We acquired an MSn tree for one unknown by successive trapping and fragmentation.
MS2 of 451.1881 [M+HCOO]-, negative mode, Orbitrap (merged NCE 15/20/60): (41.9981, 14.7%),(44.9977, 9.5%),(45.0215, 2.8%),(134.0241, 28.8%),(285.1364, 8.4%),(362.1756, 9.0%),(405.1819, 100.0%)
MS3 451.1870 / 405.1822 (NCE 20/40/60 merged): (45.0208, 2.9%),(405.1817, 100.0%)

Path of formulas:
C25H27N2O6-, minus CH2O2 gives C24H25N2O4-
FORMULA: C24H26N2O4
SMILES: NC(=O)c1cccc(Oc2ccc(NC(=O)C34CC5CC(CC(O)(C5)C3)C4)cc2)c1
